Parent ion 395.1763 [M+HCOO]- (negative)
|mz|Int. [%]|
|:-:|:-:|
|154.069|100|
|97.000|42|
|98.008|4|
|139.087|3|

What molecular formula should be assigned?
C17H26N4O2S
Substructure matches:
lactam, urea, thiazole
Name:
N-[2-(4-tert-butyl-1,3-thiazol-2-yl)ethyl]-3-(cyclopropylmethyl)-4-oxoimidazolidine-1-carboxamide
Structure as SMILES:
CC(C)(C)c1csc(CCNC(=O)N2CC(=O)N(CC3CC3)C2)n1
Which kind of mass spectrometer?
Bruker timsTOF Pro 2
Which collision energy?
60 eV
CCS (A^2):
202.1
